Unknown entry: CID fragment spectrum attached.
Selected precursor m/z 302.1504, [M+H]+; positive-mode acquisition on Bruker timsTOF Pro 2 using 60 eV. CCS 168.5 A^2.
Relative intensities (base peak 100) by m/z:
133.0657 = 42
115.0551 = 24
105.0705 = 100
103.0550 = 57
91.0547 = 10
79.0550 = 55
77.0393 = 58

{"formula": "C16H19N3O3", "smiles": "C(C)c1ccccc1C(=O)NC1COCC1Oc1cn[nH]c1"}
